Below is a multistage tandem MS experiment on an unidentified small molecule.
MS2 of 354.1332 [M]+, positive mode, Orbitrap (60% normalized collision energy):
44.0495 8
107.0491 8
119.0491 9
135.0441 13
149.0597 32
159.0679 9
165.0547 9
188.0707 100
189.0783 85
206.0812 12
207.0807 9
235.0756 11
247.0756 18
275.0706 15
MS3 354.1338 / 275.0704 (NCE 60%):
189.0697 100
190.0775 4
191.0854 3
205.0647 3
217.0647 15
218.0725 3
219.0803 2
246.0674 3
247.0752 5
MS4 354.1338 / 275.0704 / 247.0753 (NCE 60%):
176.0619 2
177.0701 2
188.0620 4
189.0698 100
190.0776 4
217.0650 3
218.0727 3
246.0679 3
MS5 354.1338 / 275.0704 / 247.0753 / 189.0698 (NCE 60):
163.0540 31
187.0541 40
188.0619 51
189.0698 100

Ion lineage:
C20H20NO5+, minus C2H9NO2 gives C18H11O3+, minus CO gives C17H11O2+, minus C2H2O2 gives C15H9+
FORMULA: C20H20NO5+
CLASS: Alkaloids and derivatives > Protoberberine alkaloids and derivatives
NAME: Hydroprotopine
SMILES: C[N+]12CCc3cc4c(cc3C1(O)Cc1ccc3c(c1C2)OCO3)OCO4
